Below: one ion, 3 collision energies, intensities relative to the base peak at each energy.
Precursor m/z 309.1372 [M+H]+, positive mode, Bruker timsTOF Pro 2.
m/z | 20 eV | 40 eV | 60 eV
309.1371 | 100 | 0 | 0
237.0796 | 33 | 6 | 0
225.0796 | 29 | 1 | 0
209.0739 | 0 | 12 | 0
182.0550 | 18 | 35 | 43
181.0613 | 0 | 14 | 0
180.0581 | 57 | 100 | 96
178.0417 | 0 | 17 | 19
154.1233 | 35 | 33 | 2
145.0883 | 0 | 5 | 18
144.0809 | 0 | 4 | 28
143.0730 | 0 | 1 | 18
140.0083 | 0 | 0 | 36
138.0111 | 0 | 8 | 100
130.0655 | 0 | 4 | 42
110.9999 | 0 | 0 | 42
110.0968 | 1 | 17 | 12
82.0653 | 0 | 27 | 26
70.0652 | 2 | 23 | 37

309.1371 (C16H22ClN2O2+) rules the low-energy spectrum, and 138.0111 (C7H5ClN+) rules the high-energy one.
1. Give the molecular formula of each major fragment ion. 237.0796 C12H14ClN2O+; 225.0796 C11H14ClN2O+; 180.0581 C10H11ClN+; 178.0417 C10H9ClN+; 154.1233 C9H16NO+; 145.0883 C10H11N+; 144.0809 C10H10N+; 143.0730 C10H9N+
2. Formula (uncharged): C16H21ClN2O2
3. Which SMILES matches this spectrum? c1(N2CCCC(NC3CCOCC3)C2=O)ccccc1Cl
